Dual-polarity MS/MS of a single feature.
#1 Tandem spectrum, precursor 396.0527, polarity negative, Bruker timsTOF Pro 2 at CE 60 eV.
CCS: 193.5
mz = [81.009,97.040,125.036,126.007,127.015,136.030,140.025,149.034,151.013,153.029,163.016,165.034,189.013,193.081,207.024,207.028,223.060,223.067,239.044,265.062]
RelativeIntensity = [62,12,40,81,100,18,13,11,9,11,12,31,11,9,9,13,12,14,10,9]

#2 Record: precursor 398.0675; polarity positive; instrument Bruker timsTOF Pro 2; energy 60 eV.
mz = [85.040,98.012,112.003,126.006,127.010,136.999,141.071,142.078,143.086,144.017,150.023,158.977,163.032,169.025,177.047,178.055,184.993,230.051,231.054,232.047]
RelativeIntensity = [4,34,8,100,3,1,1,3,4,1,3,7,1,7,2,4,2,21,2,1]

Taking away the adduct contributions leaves 397.0600 from 396.0527 as [M-H]-, 397.0602 from 398.0675 as [M+H]+.
- Predicted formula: C17H17Cl2N3O4
- What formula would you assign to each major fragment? from the [M+H]+ precursor, 230.051 C11H14Cl2N+; 169.025 C6H5N2O4+; 158.977 C7H5Cl2+; 143.086 C11H11+; 112.003 C4H2NO3+
- Give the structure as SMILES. COc1c(C(=O)N2CCC(c3c(Cl)cccc3Cl)CC2)[nH]c(=O)[nH]c1=O
- Name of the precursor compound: 6-[4-(2,6-dichlorophenyl)piperidine-1-carbonyl]-5-methoxy-1,2,3,4-tetrahydropyrimidine-2,4-dione
